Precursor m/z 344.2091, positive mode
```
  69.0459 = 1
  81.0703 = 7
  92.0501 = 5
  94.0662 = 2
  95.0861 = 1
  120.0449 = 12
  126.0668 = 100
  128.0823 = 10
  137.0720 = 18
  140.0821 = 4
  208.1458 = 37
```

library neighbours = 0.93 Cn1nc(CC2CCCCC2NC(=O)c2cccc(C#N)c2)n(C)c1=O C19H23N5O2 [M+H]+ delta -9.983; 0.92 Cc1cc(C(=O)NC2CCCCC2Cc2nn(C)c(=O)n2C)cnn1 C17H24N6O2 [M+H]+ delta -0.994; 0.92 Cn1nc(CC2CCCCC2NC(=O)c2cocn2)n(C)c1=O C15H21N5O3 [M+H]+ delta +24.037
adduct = [M+H]+
neutral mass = 343.2008
formula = C18H25N5O2
groups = amide, pyridine
smiles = Cc1cc(C(=O)NC2CCCCC2Cc2nn(C)c(=O)n2C)ccn1
instrument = Bruker timsTOF Pro 2
collision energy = 40 eV
ccs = 178.1
